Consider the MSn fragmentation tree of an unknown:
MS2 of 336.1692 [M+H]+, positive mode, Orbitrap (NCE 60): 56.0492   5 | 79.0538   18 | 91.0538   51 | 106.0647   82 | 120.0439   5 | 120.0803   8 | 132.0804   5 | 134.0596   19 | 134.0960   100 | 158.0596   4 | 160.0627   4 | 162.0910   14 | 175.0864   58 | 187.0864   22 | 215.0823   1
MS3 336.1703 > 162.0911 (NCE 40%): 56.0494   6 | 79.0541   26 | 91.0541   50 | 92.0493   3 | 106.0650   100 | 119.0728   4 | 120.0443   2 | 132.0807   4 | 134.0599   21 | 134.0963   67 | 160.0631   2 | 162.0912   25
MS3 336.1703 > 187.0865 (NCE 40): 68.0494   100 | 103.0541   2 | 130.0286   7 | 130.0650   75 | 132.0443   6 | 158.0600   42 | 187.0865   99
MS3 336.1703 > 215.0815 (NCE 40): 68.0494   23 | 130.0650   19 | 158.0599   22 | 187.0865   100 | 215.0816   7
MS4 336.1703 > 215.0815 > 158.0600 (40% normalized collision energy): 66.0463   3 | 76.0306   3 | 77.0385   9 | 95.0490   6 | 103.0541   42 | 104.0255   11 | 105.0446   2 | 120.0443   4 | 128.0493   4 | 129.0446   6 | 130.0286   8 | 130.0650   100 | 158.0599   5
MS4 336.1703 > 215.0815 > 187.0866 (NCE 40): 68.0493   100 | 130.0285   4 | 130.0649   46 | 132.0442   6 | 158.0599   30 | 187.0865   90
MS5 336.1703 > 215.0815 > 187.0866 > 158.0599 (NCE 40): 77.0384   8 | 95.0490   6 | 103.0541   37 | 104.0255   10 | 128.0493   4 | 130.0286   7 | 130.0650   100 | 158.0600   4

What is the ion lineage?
C20H22N3O2+ -(C10H10N2O)-> C10H12NO+
C20H22N3O2+ -(C9H11NO)-> C11H11N2O+
C20H22N3O2+ -(C8H11N)-> C12H11N2O2+ -(C2H3NO)-> C10H8NO+
C20H22N3O2+ -(C8H11N)-> C12H11N2O2+ -(CO)-> C11H11N2O+ -(CH3N)-> C10H8NO+
FORMULA: C20H21N3O2
SMILES: CCc1nc(OCC(=O)N(CC)c2ccccc2)c2ccccc2n1
